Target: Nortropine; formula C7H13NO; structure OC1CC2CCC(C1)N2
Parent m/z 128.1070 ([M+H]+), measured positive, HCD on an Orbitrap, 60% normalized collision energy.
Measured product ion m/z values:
strong [> 30 %] at m/z 67.0540, 84.0805, 91.0540, 93.0696, 128.1068.
medium [5–30 %] at m/z 44.0494, 95.0489.
